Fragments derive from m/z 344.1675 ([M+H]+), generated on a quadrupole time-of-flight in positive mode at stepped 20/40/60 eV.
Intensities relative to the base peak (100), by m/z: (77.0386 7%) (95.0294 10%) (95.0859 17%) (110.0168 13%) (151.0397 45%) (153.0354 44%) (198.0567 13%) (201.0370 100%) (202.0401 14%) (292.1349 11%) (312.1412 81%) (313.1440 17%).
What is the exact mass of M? 343.1595. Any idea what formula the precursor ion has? C17H24F2NO4+. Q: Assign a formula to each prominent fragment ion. 312.1412 C16H20F2NO3+, 201.0370 C9H7F2O3+, 95.0859 C7H11+, 77.0386 C6H5+. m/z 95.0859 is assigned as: C7H11+. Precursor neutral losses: CH4O (methanol) to 312.1412. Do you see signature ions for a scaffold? 77.0386 = phenyl. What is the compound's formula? C17H23F2NO4. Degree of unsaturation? 6. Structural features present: amide; methoxy; benzene ring. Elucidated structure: C1CCCC(CNC(=O)c2ccc(OC)cc2OC(F)F)(OC)C1.
